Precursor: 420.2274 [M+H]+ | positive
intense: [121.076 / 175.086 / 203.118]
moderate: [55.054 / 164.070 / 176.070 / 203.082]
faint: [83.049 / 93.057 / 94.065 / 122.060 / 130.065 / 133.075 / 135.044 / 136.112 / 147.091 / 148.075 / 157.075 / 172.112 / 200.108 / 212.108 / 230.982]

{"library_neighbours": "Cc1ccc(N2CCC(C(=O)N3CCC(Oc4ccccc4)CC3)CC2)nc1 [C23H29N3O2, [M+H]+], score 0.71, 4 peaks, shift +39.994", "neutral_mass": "419.2209", "candidate_formulas": "C20H38ClN3S2 (+1.3 ppm), C25H29N3O3 (-1.8 ppm), C25H32ClF2N (+2.4 ppm); 41 CHNOPSFCl formulas within 5 ppm", "formula": "C25H29N3O3", "fragments": "203.118 C12H15N2O+, 203.082 C11H11N2O2+, 176.070 C10H10NO2+, 175.086 C10H11N2O+, 147.091 C9H11N2+, 121.076 C7H9N2+, 83.049 C5H7O+, 55.054 C4H7+", "smiles": "CC(C)c1ccc(NC(=O)C2CC(=O)N(c3cccc(NC(=O)C4CCC4)c3)C2)cc1", "name": "1-(3-CYCLOBUTANEAMIDOPHENYL)-5-OXO-N-[4-(PROPAN-2-YL)PHENYL]PYRROLIDINE-3-CARBOXAMIDE", "instrument": "Orbitrap ID-X", "collision_energy": "NCE 60%"}
